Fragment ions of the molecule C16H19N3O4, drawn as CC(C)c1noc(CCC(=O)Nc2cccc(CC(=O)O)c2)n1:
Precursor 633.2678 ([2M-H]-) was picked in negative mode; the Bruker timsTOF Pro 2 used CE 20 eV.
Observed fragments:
strong (>30%): 188.0716 272.1404 316.1306
medium (5-30%): 83.0612 633.2656
CCS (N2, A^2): 249.3
